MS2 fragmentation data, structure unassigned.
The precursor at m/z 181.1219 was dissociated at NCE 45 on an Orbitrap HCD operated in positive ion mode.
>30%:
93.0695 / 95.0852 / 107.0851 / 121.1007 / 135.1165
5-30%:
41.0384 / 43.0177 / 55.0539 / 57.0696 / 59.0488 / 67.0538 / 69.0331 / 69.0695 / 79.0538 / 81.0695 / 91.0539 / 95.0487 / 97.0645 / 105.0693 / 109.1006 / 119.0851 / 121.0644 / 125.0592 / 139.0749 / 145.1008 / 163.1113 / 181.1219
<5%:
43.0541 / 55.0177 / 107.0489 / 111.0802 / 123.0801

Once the [M+H]+ adduct is accounted for, M = 181.1219 - 1.0073 = 180.1146 Da.
Mass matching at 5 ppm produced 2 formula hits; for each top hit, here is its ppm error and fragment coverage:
C11H16O2 -2.3 ppm, 96%
C6H17ClN4 +2.5 ppm, 3%
Fragment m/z 107.0851 (C8H11+) is derivable from C11H16O2 only; C6H17ClN4 lacks the atoms for it.
Chosen: C11H16O2. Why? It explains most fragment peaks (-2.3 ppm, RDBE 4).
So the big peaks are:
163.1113 C11H15O+, loss of water (H2O)
145.1008 C11H13+, loss of two waters (H4O2)
135.1165 C10H15+, loss of formic acid (or H2O + CO) (CH2O2)
121.1007 C9H13+, loss of C2H4O2
107.0851 C8H11+, loss of C3H6O2
95.0852 C7H11+, loss of C4H6O2
93.0695 C7H9+, loss of C4H8O2
81.0695 C6H9+, loss of C5H8O2
79.0538 C6H7+, loss of C5H10O2
Annotated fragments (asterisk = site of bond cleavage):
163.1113 *C(=O)C=C1C(*)(C)CCCC1(C)C
135.1165 *C=C1C(*)(C)CCCC1(C)C
81.0695 *CCCC(*)(C)C
NPClassifier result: Terpenoids / Apocarotenoids / Apocarotenoids (β-)
Taxa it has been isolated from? Nicotiana tabacum, Vitis vinifera, Centipeda minima, Actinidia polygama, among others
On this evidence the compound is Dihydroactinidiolide (C11H16O2), SMILES C1(=O)C=C2C(C)(C)CCCC2(C)O1.
